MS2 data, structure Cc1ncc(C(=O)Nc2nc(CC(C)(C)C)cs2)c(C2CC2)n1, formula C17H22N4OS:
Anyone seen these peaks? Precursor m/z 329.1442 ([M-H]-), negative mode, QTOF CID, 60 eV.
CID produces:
<mass>97.994 107.061 111.002 127.059 131.061 132.057 133.077 158.072 159.056 183.068 201.078</mass>
<RelativeIntensity>0.07 0.10 0.10 0.06 0.13 0.03 0.21 0.18 0.19 0.08 1.00</RelativeIntensity>
CCS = 188.8
